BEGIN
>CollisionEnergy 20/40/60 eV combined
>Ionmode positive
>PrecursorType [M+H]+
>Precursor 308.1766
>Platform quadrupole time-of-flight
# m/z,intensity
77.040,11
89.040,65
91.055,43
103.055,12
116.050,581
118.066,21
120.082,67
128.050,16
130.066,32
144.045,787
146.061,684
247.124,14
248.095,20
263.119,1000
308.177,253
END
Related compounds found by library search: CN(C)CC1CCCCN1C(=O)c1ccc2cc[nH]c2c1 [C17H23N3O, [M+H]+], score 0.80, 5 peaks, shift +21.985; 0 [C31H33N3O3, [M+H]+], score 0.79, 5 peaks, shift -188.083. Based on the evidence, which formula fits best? C19H21N3O. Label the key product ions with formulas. 263.119 C17H15N2O+, 146.061 C9H8NO+, 144.045 C9H6NO+, 120.082 C8H10N+, 116.050 C8H6N+. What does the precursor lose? C2H7N (dimethylamine or ethylamine) to 263.119. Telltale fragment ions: 91.055 = benzyl/tropylium. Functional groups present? amide, tertiary amine, benzene ring, indole. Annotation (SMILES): Cc1ccc(NC(=O)c2ccc3[nH]ccc3c2)c(CN(C)C)c1.
